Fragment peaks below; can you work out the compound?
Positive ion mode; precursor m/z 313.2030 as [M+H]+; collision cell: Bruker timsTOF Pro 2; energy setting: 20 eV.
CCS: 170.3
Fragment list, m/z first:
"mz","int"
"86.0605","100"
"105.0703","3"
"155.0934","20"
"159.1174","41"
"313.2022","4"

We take [M+H]+, so the intact neutral weighs 313.2030 - 1.0073 = 312.1957 Da.
The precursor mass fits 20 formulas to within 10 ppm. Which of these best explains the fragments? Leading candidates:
C15H25FN4O2 -1.4 ppm, 100%
C18H24N4O +2.3 ppm, 100%
C15H28N4OS -8.5 ppm, 100%
Coverage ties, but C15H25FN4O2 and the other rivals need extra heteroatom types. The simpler C18H24N4O is right (+2.3 ppm; RDBE 9).
Fragments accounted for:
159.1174 C12H15+, loss of C6H10N4O
155.0934 C6H11N4O+, loss of C12H14
105.0703 C8H9+, loss of C10H16N4O
86.0605 C4H8NO+, loss of C14H17N3
Product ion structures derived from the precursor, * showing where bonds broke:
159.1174 *C1(c2cccc(C)c2)CCCC1
155.0934 *NC(=O)CCCn1cncn1
86.0605 *CCCC(=O)N*
ID: Cc1cccc(C2(NC(=O)CCCn3cncn3)CCCC2)c1  FORMULA: C18H24N4O
